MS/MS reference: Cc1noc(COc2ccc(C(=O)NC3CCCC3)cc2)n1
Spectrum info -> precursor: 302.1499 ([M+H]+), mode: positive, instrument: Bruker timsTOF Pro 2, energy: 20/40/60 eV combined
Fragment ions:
69.045: 12 C3H5N2+, 77.039: 16 C6H5+, 79.055: 8 C6H7+, 98.048: 19 C4H6N2O+, 103.018: 18 C7H3O+, 107.050: 25 C7H7O+, 120.045: 8 C7H6NO+, 121.029: 11 C7H5O2+, 150.055: 10 C8H8NO2+, 217.061: 50 C11H9N2O3+, 234.088: 51 C11H12N3O3+, 302.151: 100 C16H20N3O3+
CCS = 180.0
